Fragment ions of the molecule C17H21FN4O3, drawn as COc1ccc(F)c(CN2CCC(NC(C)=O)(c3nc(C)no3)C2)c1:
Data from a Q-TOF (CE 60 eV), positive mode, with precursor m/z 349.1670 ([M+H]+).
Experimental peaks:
109.045  100 C7H6F+
139.056  96 C8H8FO+
83.030  31 C5H4F+
96.038  30 C6H5F+
91.055  18
124.032  9
95.030  7 C6H4F+
89.039  3
94.029  2
Collision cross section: 181.5
